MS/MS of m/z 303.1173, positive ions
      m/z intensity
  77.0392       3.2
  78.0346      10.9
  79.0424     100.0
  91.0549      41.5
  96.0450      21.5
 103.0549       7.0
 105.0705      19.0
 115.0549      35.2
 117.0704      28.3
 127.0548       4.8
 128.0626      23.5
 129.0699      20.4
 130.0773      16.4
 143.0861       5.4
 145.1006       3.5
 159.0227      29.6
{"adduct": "[M+H]+", "neutral_mass": "302.1089", "candidate_formulas": "C9H18N8S2 (+1.5 ppm), C16H18N2O2S (+3.7 ppm), C8H14F4N6O2 (-4.7 ppm); 49 CHNOPSFCl formulas within 10 ppm", "formula": "C16H18N2O2S", "precursor_ion": "C16H19N2O2S+", "smiles": "CC1(CNS(=O)(=O)c2cccnc2)Cc2ccccc2C1", "instrument": "Bruker timsTOF Pro 2", "collision_energy": "60 eV"}
